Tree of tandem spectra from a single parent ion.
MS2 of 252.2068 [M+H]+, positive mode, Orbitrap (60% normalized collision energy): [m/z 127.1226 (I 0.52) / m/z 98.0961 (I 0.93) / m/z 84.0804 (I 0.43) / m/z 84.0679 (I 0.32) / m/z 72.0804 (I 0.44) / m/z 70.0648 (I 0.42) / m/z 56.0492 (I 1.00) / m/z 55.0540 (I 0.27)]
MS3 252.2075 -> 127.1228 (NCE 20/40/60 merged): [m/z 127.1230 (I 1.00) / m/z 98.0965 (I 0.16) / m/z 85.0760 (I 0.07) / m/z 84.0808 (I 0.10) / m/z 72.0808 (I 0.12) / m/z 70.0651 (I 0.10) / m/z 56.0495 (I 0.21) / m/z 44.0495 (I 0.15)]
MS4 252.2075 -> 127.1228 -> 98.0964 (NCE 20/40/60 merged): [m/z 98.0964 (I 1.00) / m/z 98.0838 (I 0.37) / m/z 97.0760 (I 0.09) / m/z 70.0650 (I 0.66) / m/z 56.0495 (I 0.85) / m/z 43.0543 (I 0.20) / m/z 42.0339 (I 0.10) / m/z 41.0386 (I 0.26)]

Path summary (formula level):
C14H26N3O+ -(C7H11NO)-> C7H15N2+ -(CH3N)-> C6H12N+
- Formula: C14H25N3O
- Suggested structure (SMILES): O=C(NC1CCCCC1)N1CCN(C2CC2)CC1
